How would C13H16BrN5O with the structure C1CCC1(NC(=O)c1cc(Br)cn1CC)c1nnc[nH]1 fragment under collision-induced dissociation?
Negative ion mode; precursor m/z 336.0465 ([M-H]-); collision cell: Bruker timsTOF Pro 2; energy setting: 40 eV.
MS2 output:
> 30 %: m/z 308.016 [C11H11BrN5O-], 143.945 [C4H3BrN-], 135.031 [C5H3N4O-], 120.057 [C6H6N3-]
5–30 %: m/z 239.977, 214.983 [C7H8BrN2O-], 186.951 [C5H4BrN2O-], 109.052 [C4H5N4-], 93.020 [C3HN4-], 92.026 [C4H2N3-]
≤ 5 %: m/z 279.984 [C9H7BrN5O-], 78.919 [Br-]
Collision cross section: 173.8
